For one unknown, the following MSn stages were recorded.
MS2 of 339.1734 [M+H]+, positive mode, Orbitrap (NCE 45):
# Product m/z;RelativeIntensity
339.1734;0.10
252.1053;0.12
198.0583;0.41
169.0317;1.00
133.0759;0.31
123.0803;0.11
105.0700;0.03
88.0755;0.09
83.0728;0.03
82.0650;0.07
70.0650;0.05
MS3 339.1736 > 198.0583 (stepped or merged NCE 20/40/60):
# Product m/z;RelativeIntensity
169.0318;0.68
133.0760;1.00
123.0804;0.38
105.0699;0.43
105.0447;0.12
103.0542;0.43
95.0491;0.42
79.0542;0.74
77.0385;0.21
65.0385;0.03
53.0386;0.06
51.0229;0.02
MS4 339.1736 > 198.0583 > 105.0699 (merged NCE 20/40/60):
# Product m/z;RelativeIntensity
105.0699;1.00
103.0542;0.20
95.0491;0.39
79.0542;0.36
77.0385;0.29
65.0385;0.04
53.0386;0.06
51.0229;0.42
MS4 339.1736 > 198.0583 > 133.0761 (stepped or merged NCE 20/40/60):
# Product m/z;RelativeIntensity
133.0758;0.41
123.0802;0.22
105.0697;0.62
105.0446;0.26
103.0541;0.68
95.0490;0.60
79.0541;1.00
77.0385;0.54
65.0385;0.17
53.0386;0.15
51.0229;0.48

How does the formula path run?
C17H27N2O3S+ -(C8H15NO)-> C9H12NO2S+ -(CH3NO2S)-> C8H9+
{"formula": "C17H26N2O3S", "smiles": "CCc1ccc(S(=O)(=O)N2CCC(N3CCC(O)C3)CC2)cc1"}
